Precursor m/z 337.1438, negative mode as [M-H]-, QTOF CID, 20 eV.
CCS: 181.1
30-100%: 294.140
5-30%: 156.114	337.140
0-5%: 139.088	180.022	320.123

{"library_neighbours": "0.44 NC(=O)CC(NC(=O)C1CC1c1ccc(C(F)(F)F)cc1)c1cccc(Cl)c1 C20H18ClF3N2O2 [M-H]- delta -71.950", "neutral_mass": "338.1510", "formula": "C16H23ClN4O2", "fragments": "294.140 C15H21ClN3O-, 156.114 C7H14N3O-", "neutral_losses": "CHNO (isocyanic acid) to 294.140", "smiles": "CC(NC(=O)N1CCCC(CNC(N)=O)C1)c1cccc(Cl)c1"}
